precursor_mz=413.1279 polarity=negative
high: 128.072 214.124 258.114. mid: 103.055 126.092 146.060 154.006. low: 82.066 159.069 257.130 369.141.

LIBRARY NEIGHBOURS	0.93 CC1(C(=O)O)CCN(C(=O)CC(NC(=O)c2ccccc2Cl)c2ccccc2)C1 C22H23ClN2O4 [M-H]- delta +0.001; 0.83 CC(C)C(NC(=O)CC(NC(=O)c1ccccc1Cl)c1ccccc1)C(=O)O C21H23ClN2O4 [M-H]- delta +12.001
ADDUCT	[M-H]-
FORMULA	C22H23ClN2O4
PRECURSOR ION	C22H22ClN2O4-
FRAGMENTS	258.114 C15H16NO3-, 214.124 C14H16NO-, 154.006 C7H5ClNO-, 146.060 C9H8NO-, 128.072 C6H10NO2-, 126.092 C7H12NO-, 103.055 C8H7-
NAME	1-{3-[(2-chlorophenyl)formamido]-3-phenylpropanoyl}piperidine-3-carboxylic acid
SMILES	C1CCN(C(=O)CC(NC(=O)c2ccccc2Cl)c2ccccc2)CC1C(=O)O
INSTRUMENT	Bruker timsTOF Pro 2
COLLISION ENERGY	40 eV
CCS	195.3
